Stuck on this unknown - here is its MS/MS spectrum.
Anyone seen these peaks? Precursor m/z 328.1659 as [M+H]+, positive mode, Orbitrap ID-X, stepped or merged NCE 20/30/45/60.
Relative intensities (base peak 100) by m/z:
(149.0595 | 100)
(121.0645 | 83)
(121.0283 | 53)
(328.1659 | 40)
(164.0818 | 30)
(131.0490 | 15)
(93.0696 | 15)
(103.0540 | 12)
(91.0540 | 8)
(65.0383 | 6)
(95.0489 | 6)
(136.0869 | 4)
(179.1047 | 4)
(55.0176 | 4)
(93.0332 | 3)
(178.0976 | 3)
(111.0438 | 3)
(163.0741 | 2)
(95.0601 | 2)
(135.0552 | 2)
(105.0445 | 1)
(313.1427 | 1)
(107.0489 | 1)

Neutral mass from [M+H]+: 328.1659 - 1.0073 = 327.1586 Da.
Exam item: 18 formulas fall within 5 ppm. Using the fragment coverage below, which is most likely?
C18H21N3O3 +1.0 ppm, 100%
C11H21N9OS -1.1 ppm, 99%
C15H22FN3O4 -2.5 ppm, 100%
C13H22ClN7O +3.6 ppm, 99%
C12H22N7O2P +4.2 ppm, 100%
Result: C18H21N3O3 (+1.0 ppm, RDBE 10). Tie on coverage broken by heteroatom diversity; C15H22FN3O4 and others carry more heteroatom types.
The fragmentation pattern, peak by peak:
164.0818 C8H10N3O+, loss of C10H12O2
149.0595 C9H9O2+, loss of C9H13N3O
131.0490 C9H7O+, loss of C9H15N3O2
121.0645 C8H9O+, loss of C10H13N3O2
121.0283 C7H5O2+, loss of C11H17N3O
103.0540 C8H7+, loss of C10H15N3O3
93.0696 C7H9+, loss of C11H13N3O3
Substructure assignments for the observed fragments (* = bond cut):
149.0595 *C(=O)c1ccccc1OCC
121.0645 *c1ccccc1OCC
121.0283 *Oc1ccccc1C(*)=O
Formula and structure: C18H21N3O3; CCOc1ccccc1C(=O)N1CCN(C)c2nc(OC)ccc21
